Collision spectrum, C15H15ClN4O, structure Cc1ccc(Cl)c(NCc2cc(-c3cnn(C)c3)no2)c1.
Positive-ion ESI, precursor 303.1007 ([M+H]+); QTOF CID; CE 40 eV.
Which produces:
163.0746 ... 100
82.0534 ... 54
154.0419 ... 47
108.0564 ... 39
134.0718 ... 30
141.0331 ... 20
107.0610 ... 20
109.0416 ... 13
162.0663 ... 12
81.0462 ... 10
148.0506 ... 9
135.0794 ... 7
